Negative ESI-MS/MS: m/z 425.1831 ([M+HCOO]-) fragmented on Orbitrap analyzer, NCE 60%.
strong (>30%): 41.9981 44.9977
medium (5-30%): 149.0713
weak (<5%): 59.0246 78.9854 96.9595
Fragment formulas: 149.0713 C8H9N2O-; 59.0246 CH3N2O-; 41.9981 CNO-. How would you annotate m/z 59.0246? CH3N2O-. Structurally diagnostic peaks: 41.9981 = cyanate. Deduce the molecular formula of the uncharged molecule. C21H24N4O3. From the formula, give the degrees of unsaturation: 12. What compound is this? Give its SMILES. NC(=O)NCc1ccc(C(=O)NCC2CC(=O)N(Cc3ccccc3)C2)cc1.
